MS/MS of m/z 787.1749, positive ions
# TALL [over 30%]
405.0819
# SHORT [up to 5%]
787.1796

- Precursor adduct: [2M+Na]+
- Elemental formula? C19H18N4OS2
- Parent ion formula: C38H36N8NaO2S4+
- Instrument: Bruker timsTOF Pro 2
- Collision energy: 20/40/60 eV combined
- Collision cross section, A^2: 278.0
